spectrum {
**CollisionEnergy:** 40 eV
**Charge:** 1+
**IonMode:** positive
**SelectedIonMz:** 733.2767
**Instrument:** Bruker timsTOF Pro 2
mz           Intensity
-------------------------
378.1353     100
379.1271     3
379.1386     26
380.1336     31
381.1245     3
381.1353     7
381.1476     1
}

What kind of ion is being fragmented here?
[2M+Na]+
Formula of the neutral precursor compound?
C20H22ClN3O
